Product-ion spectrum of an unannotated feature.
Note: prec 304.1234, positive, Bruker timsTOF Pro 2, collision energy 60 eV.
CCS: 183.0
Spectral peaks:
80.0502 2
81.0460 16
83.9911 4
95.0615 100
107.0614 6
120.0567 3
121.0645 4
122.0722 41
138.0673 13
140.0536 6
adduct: [M+H]+
formula: C14H17N5OS
groups: imidazole; thiazole
smiles: CC(C)Cc1ncc(-c2nc(Cc3cncn3C)no2)s1
name: 3-[(1-methyl-1H-imidazol-5-yl)methyl]-5-[2-(2-methylpropyl)-1,3-thiazol-5-yl]-1,2,4-oxadiazole
